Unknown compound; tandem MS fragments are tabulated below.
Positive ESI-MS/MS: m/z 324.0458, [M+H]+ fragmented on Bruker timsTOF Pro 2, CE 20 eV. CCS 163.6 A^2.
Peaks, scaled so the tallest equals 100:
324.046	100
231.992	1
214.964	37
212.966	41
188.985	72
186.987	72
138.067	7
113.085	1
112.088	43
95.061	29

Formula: C12H14BrN5O
Groups: urea; pyridine; pyrazole; aryl bromide
Smiles: c1(NC(=O)NCCc2cn[nH]c2)ccc(Br)c(C)n1
